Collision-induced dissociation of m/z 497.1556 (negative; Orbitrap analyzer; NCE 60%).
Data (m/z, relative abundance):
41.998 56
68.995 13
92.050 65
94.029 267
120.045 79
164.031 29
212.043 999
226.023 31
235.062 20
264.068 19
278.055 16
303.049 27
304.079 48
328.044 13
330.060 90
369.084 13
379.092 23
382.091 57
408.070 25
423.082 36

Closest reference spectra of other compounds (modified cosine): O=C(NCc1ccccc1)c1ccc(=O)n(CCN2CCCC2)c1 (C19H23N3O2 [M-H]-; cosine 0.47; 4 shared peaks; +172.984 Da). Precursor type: [M-H]-. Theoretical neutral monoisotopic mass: 498.1627. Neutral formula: C24H21F3N6O3. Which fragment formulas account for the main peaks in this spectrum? 212.043 C9H5F3N3-; 120.045 C7H6NO-; 94.029 C5H4NO-; 92.050 C6H6N-; 41.998 CNO-. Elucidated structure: CCOCCn1cc(C(=O)Nc2ccc(-n3nc(-c4cccnc4)cc3C(F)(F)F)cn2)ccc1=O.
